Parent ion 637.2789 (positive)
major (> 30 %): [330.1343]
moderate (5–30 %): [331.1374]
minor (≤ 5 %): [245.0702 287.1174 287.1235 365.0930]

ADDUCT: [2M+Na]+
FORMULA: C14H18FN5O2
INSTRUMENT: Bruker timsTOF Pro 2
COLLISION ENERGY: 40 eV
CCS: 259.7
